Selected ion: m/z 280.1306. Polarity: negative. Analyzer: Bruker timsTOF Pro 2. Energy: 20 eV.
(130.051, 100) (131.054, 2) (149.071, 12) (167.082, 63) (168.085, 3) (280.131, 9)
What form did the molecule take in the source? [M-H]-
Molecular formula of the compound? C13H19N3O4
Which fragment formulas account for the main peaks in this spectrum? 149.071 C8H9N2O-; 130.051 C5H8NO3-
Output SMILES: Cc1nn(C)c(C)c1CC(=O)N1CCOCC1C(=O)O
